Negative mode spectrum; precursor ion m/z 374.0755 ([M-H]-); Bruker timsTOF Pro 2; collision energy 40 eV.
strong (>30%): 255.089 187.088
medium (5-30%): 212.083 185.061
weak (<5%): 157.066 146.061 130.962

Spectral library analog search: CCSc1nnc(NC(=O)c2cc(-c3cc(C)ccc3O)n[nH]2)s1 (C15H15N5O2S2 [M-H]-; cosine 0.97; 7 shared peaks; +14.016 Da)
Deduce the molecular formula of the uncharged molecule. C16H17N5O2S2
What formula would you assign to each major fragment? 212.083 C12H10N3O-; 187.088 C11H11N2O-
What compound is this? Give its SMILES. CCSc1nnc(NC(=O)c2cc(-c3ccc(C)c(C)c3O)n[nH]2)s1
Which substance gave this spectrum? N-[5-(ethylsulfanyl)-1,3,4-thiadiazol-2-yl]-3-(2-hydroxy-3,4-dimethylphenyl)-1H-pyrazole-5-carboxamide
